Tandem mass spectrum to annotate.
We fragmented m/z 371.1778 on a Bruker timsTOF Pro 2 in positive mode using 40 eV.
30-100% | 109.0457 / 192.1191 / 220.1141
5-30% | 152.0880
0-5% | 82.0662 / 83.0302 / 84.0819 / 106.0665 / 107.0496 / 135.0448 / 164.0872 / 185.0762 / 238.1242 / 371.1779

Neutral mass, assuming [M+H]+: 371.1778 - 1.0073 = 370.1705 Da.
Accurate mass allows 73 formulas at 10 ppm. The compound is C21H23FN2O3 (+3.4 ppm, 11 rings plus double bonds).
Assign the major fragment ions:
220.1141 C13H15FNO+, loss of C8H9NO2
192.1191 C12H15FN+, loss of C9H9NO3
152.0880 C9H11FN+, loss of C12H13NO3
109.0457 C7H6F+, loss of C14H18N2O3; fluorobenzyl
84.0819 C5H10N+, loss of C16H14FNO3; tetrahydropyridinium (piperidine type)
Candidate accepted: c1cccc(C(NC(=O)C2CCCN(Cc3cccc(F)c3)C2)C(=O)O)c1, C21H23FN2O3.
